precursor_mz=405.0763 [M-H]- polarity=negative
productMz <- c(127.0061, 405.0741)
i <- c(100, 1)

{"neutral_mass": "406.0833", "candidate_formulas": "C21H15ClN4O3 (+0.8 ppm), C16H24Cl2F3O2P (-1.8 ppm), C19H19FN2O3S2 (+3.6 ppm), C16H15ClF4N4O2 (+4.0 ppm); 114 CHNOPSFCl formulas within 5 ppm", "formula": "C21H15ClN4O3", "smiles": "COc1ccc(NC(=O)c2ccc(C#N)cc2)c(C(=O)Nc2ccc(Cl)cn2)c1", "instrument": "Orbitrap ID-X", "collision_energy": "NCE 30%"}
